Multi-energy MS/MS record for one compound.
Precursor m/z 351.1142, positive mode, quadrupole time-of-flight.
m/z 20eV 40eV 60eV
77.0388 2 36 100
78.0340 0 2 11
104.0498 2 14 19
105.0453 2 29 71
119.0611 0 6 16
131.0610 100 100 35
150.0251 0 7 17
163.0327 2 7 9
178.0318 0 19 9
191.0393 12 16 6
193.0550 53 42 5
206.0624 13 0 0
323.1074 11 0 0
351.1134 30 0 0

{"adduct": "[M+H]+", "fragments": "206.0624 C9H10N4S+, 193.0550 C8H9N4S+, 191.0393 C8H7N4S+, 178.0318 C7H6N4S+, 78.0340 C5H4N+, 77.0388 C6H5+", "formula": "C16H14N8S", "smiles": "c1cccc(-n2nnnc2CSc2nnc(-c3ccncc3)n2C)c1"}
